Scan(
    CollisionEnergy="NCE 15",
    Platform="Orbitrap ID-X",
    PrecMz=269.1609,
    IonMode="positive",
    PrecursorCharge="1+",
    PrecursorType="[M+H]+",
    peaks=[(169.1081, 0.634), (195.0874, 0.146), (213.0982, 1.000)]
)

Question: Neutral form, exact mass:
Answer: 268.1535
Question: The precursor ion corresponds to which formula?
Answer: C12H21N4O3+
Question: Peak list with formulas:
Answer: 213.0982 C8H13N4O3+; 195.0874 C8H11N4O2+; 169.1081 C7H13N4O+
Question: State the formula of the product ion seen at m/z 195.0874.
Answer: C8H11N4O2+
Question: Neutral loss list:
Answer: C4H8 (butene) to 213.0982, C5H8O2 (a Boc group, as isobutene + CO2) to 169.1081
Question: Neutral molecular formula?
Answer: C12H20N4O3
Question: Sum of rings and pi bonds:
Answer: 5
Question: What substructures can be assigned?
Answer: carbamate; piperidine
Question: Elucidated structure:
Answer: C(C)(C)(C)OC(=O)N1CCCC(c2n[nH]c(=O)[nH]2)C1
